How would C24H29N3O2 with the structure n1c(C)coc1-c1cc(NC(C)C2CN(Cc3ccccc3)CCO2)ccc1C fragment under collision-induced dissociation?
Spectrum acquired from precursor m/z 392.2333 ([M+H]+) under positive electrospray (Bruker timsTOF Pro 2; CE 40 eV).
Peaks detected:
ABUNDANT (above 30% of base peak): 91.055 [C7H7+]
LESS ABUNDANT (5-30%): 86.060 [C4H8NO+], 131.086 [C10H11+], 201.102 [C12H13N2O+], 204.139 [C13H18NO+], 215.118 [C13H15N2O+]
LOW ABUNDANCE (below 5%): 112.076 [C6H10NO+], 148.113 [C10H14N+], 188.095 [C11H12N2O+], 241.134 [C15H17N2O+]
Collision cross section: 194.3
